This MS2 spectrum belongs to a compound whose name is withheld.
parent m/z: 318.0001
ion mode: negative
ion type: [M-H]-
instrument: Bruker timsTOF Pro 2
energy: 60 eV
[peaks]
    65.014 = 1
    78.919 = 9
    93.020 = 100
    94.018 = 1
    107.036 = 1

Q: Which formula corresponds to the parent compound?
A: C12H10BrN5O
Q: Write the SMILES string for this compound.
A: Cc1cc(Br)ccc1NC(=O)Cn1cnc(C#N)n1
